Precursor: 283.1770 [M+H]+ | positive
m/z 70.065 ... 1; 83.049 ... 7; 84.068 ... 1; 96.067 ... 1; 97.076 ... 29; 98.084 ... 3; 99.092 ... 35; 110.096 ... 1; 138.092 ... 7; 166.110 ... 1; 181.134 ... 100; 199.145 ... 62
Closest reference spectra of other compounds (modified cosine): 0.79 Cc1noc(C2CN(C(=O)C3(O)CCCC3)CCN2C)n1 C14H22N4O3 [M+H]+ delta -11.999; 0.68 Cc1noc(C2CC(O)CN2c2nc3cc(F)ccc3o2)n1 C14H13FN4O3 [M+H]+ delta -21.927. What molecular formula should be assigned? C13H22N4O3. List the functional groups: amide, alcohol, tertiary amine, piperazine. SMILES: CC(C)(O)CC(=O)N1CCN(C)C(c2nc(C)no2)C1. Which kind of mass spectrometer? Bruker timsTOF Pro 2. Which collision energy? 20/40/60 eV combined. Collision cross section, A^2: 162.6.
